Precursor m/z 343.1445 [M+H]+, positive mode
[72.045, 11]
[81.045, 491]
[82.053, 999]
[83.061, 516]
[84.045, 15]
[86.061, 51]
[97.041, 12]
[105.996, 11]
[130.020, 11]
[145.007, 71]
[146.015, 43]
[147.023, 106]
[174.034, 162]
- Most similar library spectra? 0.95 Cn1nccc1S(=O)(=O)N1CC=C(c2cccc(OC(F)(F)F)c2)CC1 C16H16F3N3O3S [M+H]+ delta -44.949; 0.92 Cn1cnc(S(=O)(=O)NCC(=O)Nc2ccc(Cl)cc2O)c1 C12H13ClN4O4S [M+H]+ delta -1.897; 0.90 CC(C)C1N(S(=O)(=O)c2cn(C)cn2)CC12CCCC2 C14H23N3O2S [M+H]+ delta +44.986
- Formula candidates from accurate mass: C15H28Cl2O4 (+2.2 ppm), C14H22N4O4S (+3.1 ppm), C11H20F2N4O6 (+6.2 ppm); 64 CHNOPSFCl formulas within 10 ppm
- Anyone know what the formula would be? C14H22N4O4S
- Which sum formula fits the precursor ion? C14H23N4O4S+
- Annotate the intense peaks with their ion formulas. 145.007 C4H5N2O2S+; 86.061 C4H8NO+; 83.061 C4H7N2+; 82.053 C4H6N2+; 81.045 C4H5N2+
- SMILES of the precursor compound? Cn1cnc(S(=O)(=O)NCC(=O)N2CCOCC2CC2CC2)c1
- Which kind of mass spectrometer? Bruker timsTOF Pro 2
- Collision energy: 60 eV
- CCS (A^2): 179.9
